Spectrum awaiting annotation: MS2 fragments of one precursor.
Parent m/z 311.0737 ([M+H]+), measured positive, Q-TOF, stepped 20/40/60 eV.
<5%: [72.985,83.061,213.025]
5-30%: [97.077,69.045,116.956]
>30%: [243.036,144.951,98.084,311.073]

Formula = C13H15ClN4OS
Smiles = CN1CCN(C(=O)c2ccc(Cl)s2)CC1c1ncc[nH]1
